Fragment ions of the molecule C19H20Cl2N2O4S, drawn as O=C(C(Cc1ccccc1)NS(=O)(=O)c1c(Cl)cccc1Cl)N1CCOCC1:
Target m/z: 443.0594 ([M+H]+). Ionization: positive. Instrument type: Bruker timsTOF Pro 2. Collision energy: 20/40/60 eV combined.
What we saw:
88.077	37
114.056	17
118.066	58
144.961	42
160.956	30
208.923	37
327.997	77
443.060	100
